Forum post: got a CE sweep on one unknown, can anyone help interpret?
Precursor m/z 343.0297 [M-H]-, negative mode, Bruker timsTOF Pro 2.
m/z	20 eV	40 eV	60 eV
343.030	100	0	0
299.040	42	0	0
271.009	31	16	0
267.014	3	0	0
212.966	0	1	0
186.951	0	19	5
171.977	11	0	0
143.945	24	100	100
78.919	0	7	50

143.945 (C4H3BrN-) becomes the base peak at high energy, while 343.030 (C13H16BrN2O4-) holds that role at low energy.
Question: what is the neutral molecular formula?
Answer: C13H17BrN2O4
Question: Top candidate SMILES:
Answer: CCn1cc(Br)cc1C(=O)N1CCC(OC)(C(=O)O)C1
